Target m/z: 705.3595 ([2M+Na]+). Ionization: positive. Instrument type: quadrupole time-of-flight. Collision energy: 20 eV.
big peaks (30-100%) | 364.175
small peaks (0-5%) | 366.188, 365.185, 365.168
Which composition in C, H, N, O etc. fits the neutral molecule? C18H23N5O2
